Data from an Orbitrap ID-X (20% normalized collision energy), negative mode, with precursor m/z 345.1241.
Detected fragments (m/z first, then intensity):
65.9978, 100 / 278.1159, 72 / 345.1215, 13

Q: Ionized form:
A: [M-H]-
Q: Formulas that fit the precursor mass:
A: C16H19ClN6O (+1.4 ppm), C11H24F2N4O2S2 (+1.5 ppm), C10H23FN4O6S (-2.5 ppm), C15H24Cl2N4O (-3.9 ppm); 40 CHNOPSFCl formulas within 5 ppm
Q: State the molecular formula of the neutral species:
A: C16H19ClN6O
Q: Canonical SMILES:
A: CC1CCN(C(=O)CC#N)CC1N(C)c1nc(Cl)nc2[nH]ccc12
